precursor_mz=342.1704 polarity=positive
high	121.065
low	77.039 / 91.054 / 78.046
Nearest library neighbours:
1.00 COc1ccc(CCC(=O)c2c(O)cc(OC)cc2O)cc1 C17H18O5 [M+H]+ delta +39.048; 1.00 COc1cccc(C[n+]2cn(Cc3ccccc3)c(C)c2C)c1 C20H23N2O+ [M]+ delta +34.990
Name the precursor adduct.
[M+H]+
What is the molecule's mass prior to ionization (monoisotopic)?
341.1627
Candidate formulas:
C20H23NO4 (+1.2 ppm), C21H24FNS (+5.2 ppm), C10H25Cl2N9 (+6.2 ppm), C18H22F3NO2 (+8.4 ppm); 41 CHNOPSFCl formulas within 10 ppm
So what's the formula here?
C20H23NO4
Formula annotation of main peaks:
121.065 C8H9O+, 91.054 C7H7+, 77.039 C6H5+
Which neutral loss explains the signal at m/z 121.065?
C12H15NO3
Which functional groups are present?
amide, methoxy, benzene ring
Assigned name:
2-(2,3-dihydro-1,4-benzodioxin-6-yl)-N-ethyl-N-[(4-methoxyphenyl)methyl]acetamide
2D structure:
CCN(Cc1ccc(OC)cc1)C(=O)Cc1ccc2c(c1)OCCO2
Instrument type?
Bruker timsTOF Pro 2
CE:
40 eV
CCS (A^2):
185.5
